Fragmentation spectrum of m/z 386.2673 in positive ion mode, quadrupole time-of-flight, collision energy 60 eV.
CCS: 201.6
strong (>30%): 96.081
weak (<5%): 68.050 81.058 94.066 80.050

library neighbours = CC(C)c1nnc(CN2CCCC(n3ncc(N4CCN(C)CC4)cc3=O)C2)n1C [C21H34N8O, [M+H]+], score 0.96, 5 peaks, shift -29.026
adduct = [M+H]+
neutral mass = 385.2590
candidate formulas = C17H32FN7O2 (-0.3 ppm), C20H31N7O (+2.6 ppm), C20H39N3S2 (+3.9 ppm), C14H36ClN7O3 (+8.3 ppm); 26 CHNOPSFCl formulas within 10 ppm
formula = C20H31N7O
fragments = 96.081 C6H10N+, 94.066 C6H8N+, 81.058 C5H7N+, 68.050 C4H6N+
rdbe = 9
groups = tertiary amine, piperidine
smiles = CC(C)N(C)c1cnn(C2CCCN(Cc3nnc(C4CC4)n3C)C2)c(=O)c1
